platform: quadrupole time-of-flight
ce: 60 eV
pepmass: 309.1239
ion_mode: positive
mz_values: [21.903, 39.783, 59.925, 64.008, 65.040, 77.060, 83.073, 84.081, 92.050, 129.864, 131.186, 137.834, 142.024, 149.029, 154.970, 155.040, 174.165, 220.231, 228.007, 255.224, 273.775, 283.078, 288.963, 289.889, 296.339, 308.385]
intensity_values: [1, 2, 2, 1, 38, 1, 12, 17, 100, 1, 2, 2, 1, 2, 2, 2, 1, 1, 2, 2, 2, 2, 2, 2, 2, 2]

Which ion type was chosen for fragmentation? [M+H-NH3]+. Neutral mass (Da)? 325.1426. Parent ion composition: C18H17N2O3+. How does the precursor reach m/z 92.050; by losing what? C12H11NO3. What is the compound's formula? C18H19N3O3. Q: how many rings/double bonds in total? 11. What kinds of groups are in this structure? amide; methoxy; benzene ring; pyridine. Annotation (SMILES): COc1cc(C)cnc1C(=O)N1Cc2ccccc2CC1C(N)=O. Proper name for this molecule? (3S)-2-(3-methoxy-5-methylpyridine-2-carbonyl)-1,2,3,4-tetrahydroisoquinoline-3-carboxamide.
